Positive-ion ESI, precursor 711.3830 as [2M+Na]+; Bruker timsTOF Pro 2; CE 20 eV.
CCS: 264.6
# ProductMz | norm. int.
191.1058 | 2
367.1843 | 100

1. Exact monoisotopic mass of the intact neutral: 344.1961
2. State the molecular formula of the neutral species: C17H24N6O2
3. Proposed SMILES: Cn1cc(CCC(=O)N2CCN(c3nc(C)cc(OC)n3)CC2)cn1
